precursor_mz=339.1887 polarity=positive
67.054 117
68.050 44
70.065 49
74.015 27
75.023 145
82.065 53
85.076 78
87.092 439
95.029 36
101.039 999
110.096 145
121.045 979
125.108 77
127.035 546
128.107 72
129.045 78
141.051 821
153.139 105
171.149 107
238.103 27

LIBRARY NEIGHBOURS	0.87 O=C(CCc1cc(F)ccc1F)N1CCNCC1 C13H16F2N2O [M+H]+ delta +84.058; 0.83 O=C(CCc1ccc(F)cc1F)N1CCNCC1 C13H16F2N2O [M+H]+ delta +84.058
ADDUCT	[M+H]+
CANDIDATE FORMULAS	C11H24F2N8S (+0.5 ppm), C18H24F2N2O2 (+2.5 ppm), C8H22F4N8O2 (+3.7 ppm), C21H23FN2O (+5.9 ppm), C16H32FO2PS (-9.0 ppm); 34 CHNOPSFCl formulas within 10 ppm
FORMULA	C18H24F2N2O2
NAME	3-(2,5-difluorophenyl)-1-[4-(2-hydroxycyclopentyl)piperazin-1-yl]propan-1-one
SMILES	O=C(CCc1cc(F)ccc1F)N1CCN(C2CCCC2O)CC1
INSTRUMENT	Bruker timsTOF Pro 2
COLLISION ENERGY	60 eV
CCS	174.5
